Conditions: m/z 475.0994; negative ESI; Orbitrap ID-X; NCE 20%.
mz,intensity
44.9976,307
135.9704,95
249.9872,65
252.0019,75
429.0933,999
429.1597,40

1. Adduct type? [M+HCOO]-
2. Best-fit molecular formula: C20H23BrN4O2
3. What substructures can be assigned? amide, benzene ring, pyrrolidine, imidazole, aryl bromide
4. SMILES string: c1nc2n(c1CNC(=O)C1CCCN1C(=O)c1ccc(Br)cc1)CCCC2
